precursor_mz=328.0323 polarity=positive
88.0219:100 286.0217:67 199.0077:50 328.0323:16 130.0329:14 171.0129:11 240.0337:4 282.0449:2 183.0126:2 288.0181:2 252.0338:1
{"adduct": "[M+H]+", "formula": "C13H11ClFN3O2S", "precursor_ion": "C13H12ClFN3O2S+", "smiles": "CC(=O)N1CSCC1c1nc(-c2cccc(Cl)c2F)no1", "instrument": "Bruker timsTOF Pro 2", "collision_energy": "20 eV", "ccs": "167.5"}
